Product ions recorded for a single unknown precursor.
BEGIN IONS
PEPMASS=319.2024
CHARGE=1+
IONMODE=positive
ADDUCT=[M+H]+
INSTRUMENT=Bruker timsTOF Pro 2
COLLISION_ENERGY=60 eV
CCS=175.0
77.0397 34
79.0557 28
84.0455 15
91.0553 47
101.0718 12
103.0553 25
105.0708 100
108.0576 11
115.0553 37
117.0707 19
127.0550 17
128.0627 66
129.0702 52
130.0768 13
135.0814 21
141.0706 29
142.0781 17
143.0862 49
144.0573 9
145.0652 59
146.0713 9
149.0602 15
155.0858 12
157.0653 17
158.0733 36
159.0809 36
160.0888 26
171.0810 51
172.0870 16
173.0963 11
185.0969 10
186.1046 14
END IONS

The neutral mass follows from [M+H]+ as 319.2024 - 1.0073 = 318.1951 Da.
Even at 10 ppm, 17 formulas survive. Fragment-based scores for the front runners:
C18H26N2O3 +2.5 ppm, 93%
C8H24F2N8O3 +3.7 ppm, 53%
C16H23FN6 -5.3 ppm, 87%
C11H23FN8O2 +7.3 ppm, 64%
C13H24F2N6O -8.9 ppm, 73%
For C18H26N2O3, m/z 135.0814 corresponds to C9H11O+; C16H23FN6 offers no such fragment.
Consensus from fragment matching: C18H26N2O3 (+2.5 ppm error, RDBE 7).
Annotated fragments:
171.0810 C12H11O+, loss of C6H16N2O2
145.0652 C10H9O+, loss of C8H18N2O2
129.0702 C10H9+, loss of C8H18N2O3
128.0627 C10H8+, loss of C8H19N2O3
105.0708 C8H9+, loss of C10H18N2O3
The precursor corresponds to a C18H26N2O3 species with structure COc1ccc(C)cc1C1(CNC(=O)N2CCC2)CCOCC1.
